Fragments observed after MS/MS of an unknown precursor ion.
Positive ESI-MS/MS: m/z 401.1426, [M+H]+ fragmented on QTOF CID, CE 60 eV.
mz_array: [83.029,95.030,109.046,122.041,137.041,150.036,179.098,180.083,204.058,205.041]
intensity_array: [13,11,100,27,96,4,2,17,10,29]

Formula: C20H18F2N4O3
Smiles: Cc1ccc(C(=O)NCCNC(=O)c2nn(-c3ccc(F)cc3)cc2O)cc1F
Name: 3-fluoro-N-(2-{[1-(4-fluorophenyl)-4-hydroxy-1H-pyrazol-3-yl]formamido}ethyl)-4-methylbenzamide
